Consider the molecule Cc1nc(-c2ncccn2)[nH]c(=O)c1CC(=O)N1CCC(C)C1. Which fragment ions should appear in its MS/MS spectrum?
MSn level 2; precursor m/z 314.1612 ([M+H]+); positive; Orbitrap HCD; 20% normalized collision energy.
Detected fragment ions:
(314.161,14);(229.072,100);(201.077,25);(86.096,42)
